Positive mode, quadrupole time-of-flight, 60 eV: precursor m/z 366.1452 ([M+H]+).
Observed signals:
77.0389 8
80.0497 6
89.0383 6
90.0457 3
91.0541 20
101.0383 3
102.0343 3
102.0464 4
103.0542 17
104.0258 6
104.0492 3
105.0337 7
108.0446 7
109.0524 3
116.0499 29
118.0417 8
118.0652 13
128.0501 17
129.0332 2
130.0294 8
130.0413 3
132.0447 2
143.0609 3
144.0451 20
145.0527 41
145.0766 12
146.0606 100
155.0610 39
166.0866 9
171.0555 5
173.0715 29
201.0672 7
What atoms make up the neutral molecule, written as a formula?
C20H19N3O4
Assigned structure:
Cn1nc(CC(=O)Nc2ccc3c(c2)OCCCO3)c2ccccc2c1=O
Identity:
N-(3,4-dihydro-2H-1,5-benzodioxepin-7-yl)-2-(3-methyl-4-oxo-3,4-dihydrophthalazin-1-yl)acetamide
